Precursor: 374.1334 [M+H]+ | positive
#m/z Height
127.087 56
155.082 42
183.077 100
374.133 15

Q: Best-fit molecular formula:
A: C16H18F3N3O4
Q: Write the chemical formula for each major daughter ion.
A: 155.082 C7H11N2O2+; 127.087 C6H11N2O+
Q: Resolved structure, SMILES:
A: c1cc(NC(=O)CN2CCN(CC)C(=O)C2=O)cc(OCC(F)(F)F)c1
Q: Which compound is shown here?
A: 2-(4-ethyl-2,3-dioxopiperazin-1-yl)-N-[3-(2,2,2-trifluoroethoxy)phenyl]acetamide
Q: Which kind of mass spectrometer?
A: Bruker timsTOF Pro 2
Q: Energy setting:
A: 20 eV
Q: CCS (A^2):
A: 189.0
